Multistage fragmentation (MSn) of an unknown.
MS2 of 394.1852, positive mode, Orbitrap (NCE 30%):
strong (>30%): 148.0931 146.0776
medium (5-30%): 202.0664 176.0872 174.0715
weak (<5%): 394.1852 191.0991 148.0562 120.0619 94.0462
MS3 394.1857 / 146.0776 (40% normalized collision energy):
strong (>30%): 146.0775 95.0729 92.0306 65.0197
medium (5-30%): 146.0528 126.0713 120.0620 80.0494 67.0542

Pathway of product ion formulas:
C19H23F3N5O+, minus C12H13FN4O gives C7H10F2N+
Adduct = [M+H]+
Formula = C19H22F3N5O
Smiles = O=C(NC1CCN(CC(F)F)CC1)c1nnn(-c2ccc(F)cc2)c1C1CC1
